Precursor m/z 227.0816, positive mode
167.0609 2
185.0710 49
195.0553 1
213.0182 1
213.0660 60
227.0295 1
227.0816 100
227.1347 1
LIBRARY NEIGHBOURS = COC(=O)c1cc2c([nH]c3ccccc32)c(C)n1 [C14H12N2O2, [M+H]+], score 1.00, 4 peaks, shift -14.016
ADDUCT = [M+H]+
FORMULA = C13H10N2O2
CLASS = Alkaloids and derivatives > Harmala alkaloids
NP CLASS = Alkaloids > Tryptophan alkaloids > Carboline alkaloids
NAME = Methyl 9H-pyrido(3,4-b)indole-1-carboxylate
SMILES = COC(=O)c1nccc2c1[nH]c1ccccc12
REPORTED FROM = Picrasma quassioides, Eurycoma longifolia, Ailanthus altissima and others
INSTRUMENT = Orbitrap ID-X
COLLISION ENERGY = 20% (normalized)
